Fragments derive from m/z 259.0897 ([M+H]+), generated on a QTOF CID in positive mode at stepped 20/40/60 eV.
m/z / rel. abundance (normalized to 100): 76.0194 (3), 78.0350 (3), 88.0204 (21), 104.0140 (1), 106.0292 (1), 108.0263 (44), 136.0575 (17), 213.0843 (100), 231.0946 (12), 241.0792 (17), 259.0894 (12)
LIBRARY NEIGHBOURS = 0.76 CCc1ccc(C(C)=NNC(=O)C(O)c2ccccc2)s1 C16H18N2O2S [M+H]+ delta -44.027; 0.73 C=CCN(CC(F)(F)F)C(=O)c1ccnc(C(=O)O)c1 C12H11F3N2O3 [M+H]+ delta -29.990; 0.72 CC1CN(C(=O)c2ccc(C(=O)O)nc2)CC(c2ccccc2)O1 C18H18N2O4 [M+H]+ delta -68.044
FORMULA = C11H12F2N2O3
PRECURSOR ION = C11H13F2N2O3+
SMILES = CCN(CC(F)F)C(=O)c1ccnc(C(=O)O)c1
